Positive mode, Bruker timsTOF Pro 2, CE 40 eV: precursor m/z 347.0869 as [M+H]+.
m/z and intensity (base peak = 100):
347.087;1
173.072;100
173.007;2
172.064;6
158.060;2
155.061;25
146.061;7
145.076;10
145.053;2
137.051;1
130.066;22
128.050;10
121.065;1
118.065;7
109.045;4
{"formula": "C17H15FN2O3S", "fragments": "145.076 C9H9N2+; 130.066 C9H8N+; 128.050 C9H6N+; 118.065 C8H8N+; 109.045 C7H6F+", "smiles": "c1(C)ccc(F)c(S(=O)(=O)NCc2cc(=O)[nH]c3ccccc23)c1"}
